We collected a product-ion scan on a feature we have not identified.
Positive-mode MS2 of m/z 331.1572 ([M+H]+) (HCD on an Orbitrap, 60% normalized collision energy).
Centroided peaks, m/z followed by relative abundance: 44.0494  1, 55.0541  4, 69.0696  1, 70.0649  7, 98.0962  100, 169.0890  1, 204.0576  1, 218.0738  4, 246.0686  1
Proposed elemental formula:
C19H23ClN2O
Structure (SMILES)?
Cc1cc(C(=O)CN2CCCCC2)c(C)n1-c1ccc(Cl)cc1
